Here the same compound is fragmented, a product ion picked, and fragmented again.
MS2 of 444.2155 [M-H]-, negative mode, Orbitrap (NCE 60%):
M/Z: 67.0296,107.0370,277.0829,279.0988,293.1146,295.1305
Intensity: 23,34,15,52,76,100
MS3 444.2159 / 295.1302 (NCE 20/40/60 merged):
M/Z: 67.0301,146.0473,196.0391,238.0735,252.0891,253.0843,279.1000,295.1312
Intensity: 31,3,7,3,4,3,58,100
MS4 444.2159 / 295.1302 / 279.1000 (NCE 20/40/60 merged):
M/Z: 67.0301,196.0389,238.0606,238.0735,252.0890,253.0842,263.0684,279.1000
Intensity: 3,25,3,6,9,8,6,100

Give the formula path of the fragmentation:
C24H26N7O2-, minus C9H11NO gives C15H15N6O-, minus CH4 gives C14H11N6O-
Formula: C24H27N7O2
Smiles: COc1cccc(Nc2nc(N3CCN(c4ccccc4OC)CC3)nc3c2cnn3C)c1
